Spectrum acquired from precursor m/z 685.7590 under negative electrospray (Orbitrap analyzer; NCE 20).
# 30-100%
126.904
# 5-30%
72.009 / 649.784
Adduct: [M+Cl]-
Formula: C15H12I3NO4
Precursor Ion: C15H12ClI3NO4-
Fragments: 649.784 C15H11I3NO4-; 126.904 I-; 72.009 C2H2NO2-
Neutral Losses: ClH (hydrogen chloride) to 649.784
Rdbe: 9
Class: Organic acids and derivatives > Carboxylic acids and derivatives > Amino acids, peptides, and analogues
Np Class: Amino acids and Peptides / Small peptides / Aminoacids
Smiles: NC(Cc1cc(I)c(Oc2ccc(O)c(I)c2)c(I)c1)C(=O)O
Name: liothyronine
Main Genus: Homo
